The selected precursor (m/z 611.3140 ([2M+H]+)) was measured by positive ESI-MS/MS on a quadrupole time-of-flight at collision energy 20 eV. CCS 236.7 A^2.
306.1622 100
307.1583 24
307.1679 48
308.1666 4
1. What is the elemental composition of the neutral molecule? C19H19N3O
2. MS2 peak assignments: 306.1622 C19H20N3O+
